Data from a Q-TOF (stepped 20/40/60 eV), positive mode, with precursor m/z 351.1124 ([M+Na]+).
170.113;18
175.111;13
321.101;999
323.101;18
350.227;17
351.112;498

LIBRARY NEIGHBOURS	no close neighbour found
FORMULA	C18H17FN2O3
SMILES	O1COCc2cc(F)cc(CNC(=O)N3Cc4ccccc4C3)c21
